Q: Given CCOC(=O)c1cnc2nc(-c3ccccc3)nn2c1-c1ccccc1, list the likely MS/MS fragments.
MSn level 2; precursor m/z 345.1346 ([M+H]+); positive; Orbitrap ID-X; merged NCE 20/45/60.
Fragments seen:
345.135 (999), 317.103 (919), 299.093 (247), 273.114 (25), 181.039 (20), 171.055 (31), 155.060 (46), 145.039 (25), 144.055 (98), 130.065 (25), 129.033 (46), 128.049 (28), 105.033 (46), 104.049 (29), 81.033 (24), 53.002 (38)
